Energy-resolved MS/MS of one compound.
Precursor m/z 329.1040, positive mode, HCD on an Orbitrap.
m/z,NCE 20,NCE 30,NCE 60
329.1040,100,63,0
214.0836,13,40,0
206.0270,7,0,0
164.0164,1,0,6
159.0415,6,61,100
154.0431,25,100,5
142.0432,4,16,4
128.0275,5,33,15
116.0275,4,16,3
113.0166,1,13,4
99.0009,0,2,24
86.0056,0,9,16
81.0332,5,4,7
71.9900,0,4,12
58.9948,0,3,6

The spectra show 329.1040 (C14H16F3N4S+) as the strongest signal at low energy, with 159.0415 (C8H6F3+) taking its place at high energy.
Determine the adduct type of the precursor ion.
[M+H]+
Q: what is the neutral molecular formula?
C14H15F3N4S
Inferred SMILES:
C(F)(F)(F)c1cccc(CNC2CN(c3nnc(C)s3)C2)c1
